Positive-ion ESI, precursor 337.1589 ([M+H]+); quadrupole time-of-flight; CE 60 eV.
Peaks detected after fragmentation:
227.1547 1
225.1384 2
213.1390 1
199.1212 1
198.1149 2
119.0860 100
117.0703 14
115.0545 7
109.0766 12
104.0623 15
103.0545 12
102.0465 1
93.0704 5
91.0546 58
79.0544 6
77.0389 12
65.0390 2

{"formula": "C17H24N2O3S", "groups": "methoxy, benzene ring, imidazole", "smiles": "S(=O)(=O)(Cc1cc(C)cc(C)c1)c1nc(C)c(C)n1CCOC"}
